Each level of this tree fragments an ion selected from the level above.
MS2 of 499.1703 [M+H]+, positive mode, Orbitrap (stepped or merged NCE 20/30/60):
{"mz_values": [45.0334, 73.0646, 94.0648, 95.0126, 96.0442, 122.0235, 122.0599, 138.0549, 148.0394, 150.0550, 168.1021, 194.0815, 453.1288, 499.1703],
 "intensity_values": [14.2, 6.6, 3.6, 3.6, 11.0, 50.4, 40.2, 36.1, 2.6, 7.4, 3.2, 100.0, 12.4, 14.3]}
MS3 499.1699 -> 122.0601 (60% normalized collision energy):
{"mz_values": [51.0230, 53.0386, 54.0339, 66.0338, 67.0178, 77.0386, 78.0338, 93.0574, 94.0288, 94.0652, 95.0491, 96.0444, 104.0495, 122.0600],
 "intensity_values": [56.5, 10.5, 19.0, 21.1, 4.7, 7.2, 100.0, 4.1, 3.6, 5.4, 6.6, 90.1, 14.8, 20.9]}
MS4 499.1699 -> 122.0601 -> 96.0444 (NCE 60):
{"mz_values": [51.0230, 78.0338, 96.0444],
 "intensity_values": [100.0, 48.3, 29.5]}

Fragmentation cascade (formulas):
C24H22F3N6O3+ -(C17H14F3N5O2)-> C7H8NO+ -(C2H2)-> C5H6NO+
1. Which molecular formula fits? C24H21F3N6O3
2. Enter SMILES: CCOCCn1cc(C(=O)Nc2ccc(-n3nc(-c4cccnc4)cc3C(F)(F)F)cn2)ccc1=O
